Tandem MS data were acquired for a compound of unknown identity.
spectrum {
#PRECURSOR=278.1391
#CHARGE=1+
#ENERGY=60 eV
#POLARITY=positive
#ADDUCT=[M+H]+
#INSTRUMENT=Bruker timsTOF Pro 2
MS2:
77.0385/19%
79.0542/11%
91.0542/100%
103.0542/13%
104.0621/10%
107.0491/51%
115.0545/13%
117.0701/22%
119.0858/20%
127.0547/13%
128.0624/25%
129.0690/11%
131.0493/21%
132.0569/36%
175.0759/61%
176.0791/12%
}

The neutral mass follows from [M+H]+ as 278.1391 - 1.0073 = 277.1318 Da.
The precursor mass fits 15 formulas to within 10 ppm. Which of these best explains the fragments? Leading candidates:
C15H19NO4 +1.5 ppm, 95%
C9H20N5O3P +5.2 ppm, 82%
C8H16FN7O3 +7.1 ppm, 95%
Tie-break: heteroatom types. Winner C15H19NO4 (+1.5 ppm, RDBE 7); runner-up C8H16FN7O3 needs more element kinds.
Here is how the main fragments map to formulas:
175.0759 C11H11O2+, loss of C4H9NO2
132.0569 C9H8O+, loss of C6H12NO3
128.0624 C10H8+, loss of C5H12NO4
107.0491 C7H7O+, loss of C8H13NO3; hydroxybenzyl
91.0542 C7H7+, loss of C8H13NO4; benzyl/tropylium
Putative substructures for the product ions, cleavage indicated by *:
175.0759 *C(=O)c1cc2c(cc1O)CCCC2
128.0624 *c1cc2c(cc1*)CCCC2
Solution: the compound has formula C15H19NO4 and SMILES COC(=O)CCNC(=O)c1cc2c(cc1O)CCCC2.
